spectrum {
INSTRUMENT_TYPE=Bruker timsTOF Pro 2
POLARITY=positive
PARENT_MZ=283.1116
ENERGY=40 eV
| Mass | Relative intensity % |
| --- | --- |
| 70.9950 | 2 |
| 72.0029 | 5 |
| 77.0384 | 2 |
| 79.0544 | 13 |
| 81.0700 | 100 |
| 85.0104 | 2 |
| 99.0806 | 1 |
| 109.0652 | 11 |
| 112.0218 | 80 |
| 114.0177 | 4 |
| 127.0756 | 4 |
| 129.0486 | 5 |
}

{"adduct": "[M+H]+", "formula": "C13H18N2O3S", "smiles": "Cc1csc(CNC(=O)C2CCCC(C(=O)O)C2)n1"}
